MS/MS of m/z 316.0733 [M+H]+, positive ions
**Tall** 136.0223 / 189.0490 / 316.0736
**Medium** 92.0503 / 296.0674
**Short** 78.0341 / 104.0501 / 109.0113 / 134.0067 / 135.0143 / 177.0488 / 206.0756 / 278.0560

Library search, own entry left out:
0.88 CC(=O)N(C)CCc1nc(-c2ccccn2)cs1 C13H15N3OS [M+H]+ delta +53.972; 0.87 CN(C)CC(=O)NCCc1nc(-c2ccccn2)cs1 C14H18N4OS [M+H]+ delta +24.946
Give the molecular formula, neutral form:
C13H12F3N3OS
Which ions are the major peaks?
296.0674 C13H12F2N3OS+
SMILES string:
O=C(CC(F)(F)F)NCCc1nc(-c2ccccn2)cs1
Instrument:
Bruker timsTOF Pro 2
Which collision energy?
20/40/60 eV combined
Collision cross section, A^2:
156.9
